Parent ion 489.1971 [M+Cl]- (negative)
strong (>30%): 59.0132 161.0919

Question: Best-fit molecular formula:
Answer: C17H34N4O10
Question: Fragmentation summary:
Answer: 59.0132 C2H3O2-
Question: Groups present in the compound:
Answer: alcohol, primary amine, glycoside
Question: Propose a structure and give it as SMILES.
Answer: NCC1OC(OC2C(N)CC(N)C(O)C2OC2OC(CO)C(O)C2O)C(N)C(O)C1O
Question: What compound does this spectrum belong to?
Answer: ribostamycin
Question: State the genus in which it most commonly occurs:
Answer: Streptomyces
Question: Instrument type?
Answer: Orbitrap ID-X
Question: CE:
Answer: NCE 60
